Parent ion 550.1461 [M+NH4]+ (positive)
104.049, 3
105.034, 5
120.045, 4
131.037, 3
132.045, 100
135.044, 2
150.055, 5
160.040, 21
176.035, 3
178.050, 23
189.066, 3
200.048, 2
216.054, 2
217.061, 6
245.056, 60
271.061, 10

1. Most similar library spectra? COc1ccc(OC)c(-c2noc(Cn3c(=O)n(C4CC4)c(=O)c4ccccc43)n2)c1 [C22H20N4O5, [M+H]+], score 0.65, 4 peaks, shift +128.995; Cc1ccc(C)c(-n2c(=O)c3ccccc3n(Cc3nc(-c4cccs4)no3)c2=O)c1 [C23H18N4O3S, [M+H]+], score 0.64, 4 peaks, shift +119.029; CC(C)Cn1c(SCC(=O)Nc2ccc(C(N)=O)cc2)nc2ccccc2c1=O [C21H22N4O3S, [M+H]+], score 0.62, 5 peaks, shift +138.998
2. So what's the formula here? C27H20N2O10
3. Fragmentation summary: 271.061 C15H11O5+; 245.056 C12H9N2O4+; 217.061 C11H9N2O3+; 178.050 C9H8NO3+; 160.040 C9H6NO2+; 150.055 C8H8NO2+; 132.045 C8H6NO+; 105.034 C7H5O+
4. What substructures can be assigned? ester; lactam; imide; aldehyde; phenol; methoxy; benzene ring
5. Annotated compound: Dethiosecoemestrin
6. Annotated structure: COc1ccc(C(=O)OC2C=COC=C3C=C4C(=O)N(C)C(=O)C(=O)N4C32)cc1Oc1cc(C=O)ccc1O
7. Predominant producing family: Trichocomaceae
8. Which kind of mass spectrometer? Orbitrap ID-X
9. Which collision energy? NCE 60
